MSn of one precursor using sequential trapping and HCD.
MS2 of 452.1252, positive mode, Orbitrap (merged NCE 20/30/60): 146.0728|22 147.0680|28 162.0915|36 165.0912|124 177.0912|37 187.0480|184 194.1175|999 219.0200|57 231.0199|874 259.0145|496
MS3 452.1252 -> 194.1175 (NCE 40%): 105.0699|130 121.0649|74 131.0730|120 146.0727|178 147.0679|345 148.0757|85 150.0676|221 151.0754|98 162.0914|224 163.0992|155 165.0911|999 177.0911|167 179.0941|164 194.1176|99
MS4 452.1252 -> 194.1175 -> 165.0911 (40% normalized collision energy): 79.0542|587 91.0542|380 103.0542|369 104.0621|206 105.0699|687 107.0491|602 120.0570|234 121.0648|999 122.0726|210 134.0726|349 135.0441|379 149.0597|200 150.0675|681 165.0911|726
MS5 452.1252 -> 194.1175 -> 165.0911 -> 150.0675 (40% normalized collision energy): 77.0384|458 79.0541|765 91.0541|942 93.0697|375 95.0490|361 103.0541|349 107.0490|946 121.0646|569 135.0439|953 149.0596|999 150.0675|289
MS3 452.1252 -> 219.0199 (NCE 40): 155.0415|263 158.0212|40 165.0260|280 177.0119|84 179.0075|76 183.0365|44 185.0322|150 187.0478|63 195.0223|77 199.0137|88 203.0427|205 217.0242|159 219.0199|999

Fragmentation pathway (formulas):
C21H21F3N3O3S+ -(C10H5F3N2OS)-> C11H16NO2+ -(CH3N)-> C10H13O2+ -(CH3)-> C9H10O2+
C21H21F3N3O3S+ -(C13H15NO3)-> C8H6F3N2S+
Ionization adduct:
[M+H]+
Candidate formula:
C21H20F3N3O3S
Structure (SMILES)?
COc1cc2c(cc1OC)CN(C(=O)CSc1nc(C)cc(C(F)(F)F)c1C#N)CC2
